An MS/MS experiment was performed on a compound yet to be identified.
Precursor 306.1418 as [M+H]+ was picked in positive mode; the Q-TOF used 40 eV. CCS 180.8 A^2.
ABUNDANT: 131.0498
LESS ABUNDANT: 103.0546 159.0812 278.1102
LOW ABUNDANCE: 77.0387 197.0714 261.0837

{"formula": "C16H17F2N3O", "smiles": "O=C(Nc1cnn(CC(F)F)c1)c1ccc(C2CCC2)cc1", "name": "4-cyclobutyl-N-[1-(2,2-difluoroethyl)-1H-pyrazol-4-yl]benzamide"}
